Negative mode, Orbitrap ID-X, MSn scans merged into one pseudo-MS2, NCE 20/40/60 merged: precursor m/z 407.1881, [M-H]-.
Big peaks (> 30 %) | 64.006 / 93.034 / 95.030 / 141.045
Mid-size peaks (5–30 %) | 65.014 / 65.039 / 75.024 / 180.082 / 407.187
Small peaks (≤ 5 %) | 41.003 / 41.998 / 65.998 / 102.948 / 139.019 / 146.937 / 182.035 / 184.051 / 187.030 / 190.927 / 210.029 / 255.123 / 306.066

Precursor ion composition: C23H24FN4O2-. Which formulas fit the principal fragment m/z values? 184.051 C10H6N3O-, 182.035 C10H4N3O-, 141.045 C9H5N2-, 95.030 C6H4F-, 93.034 C6H5O-, 75.024 C6H3-, 65.039 C5H5-. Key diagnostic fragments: 41.998 = cyanate. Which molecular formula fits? C23H25FN4O2. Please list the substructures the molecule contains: amide, benzene ring, pyrazole, aryl fluoride. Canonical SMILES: CCCN(CCC)C(=O)c1cnn(-c2ccccc2)c1NC(=O)c1cccc(F)c1. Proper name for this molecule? 5-{[(3-fluorophenyl)carbonyl]amino}-1-phenyl-N,N-dipropyl-1H-pyrazole-4-carboxamide.
